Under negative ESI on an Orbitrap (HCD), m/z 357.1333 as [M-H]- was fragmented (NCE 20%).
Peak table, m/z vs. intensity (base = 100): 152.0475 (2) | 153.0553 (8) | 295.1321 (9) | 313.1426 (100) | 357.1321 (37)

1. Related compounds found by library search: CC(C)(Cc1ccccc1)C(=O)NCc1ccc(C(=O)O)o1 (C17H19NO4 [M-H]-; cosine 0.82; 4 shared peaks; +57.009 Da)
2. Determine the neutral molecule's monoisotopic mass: 358.1416
3. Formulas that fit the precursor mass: C15H22F4O5 (+0.7 ppm), C14H15FN10O (-2.4 ppm), C20H22O6 (-3.0 ppm), C14H26ClF2N2O2P (+4.8 ppm); 41 CHNOPSFCl formulas within 5 ppm
4. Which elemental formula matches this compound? C20H22O6
5. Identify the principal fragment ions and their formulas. 313.1426 C19H21O4-; 295.1321 C19H19O3-; 153.0553 C8H9O3-
6. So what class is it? Benzene and substituted derivatives / Diphenylethers
7. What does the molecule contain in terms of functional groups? carboxylic acid; phenol; alcohol; benzene ring; prenyl
8. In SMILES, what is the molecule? CC(C)=CCc1ccc(Oc2c(O)cc(C)cc2CO)c(C(=O)O)c1O
9. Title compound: 2-Hydroxy-6-[2-hydroxy-6-(hydroxymethyl)-4-methyl-phenoxy]-3-(3-methylbut-2-enyl)benzoic acid
10. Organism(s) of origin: Trichoderma harzianum, Talaromyces pinophilus
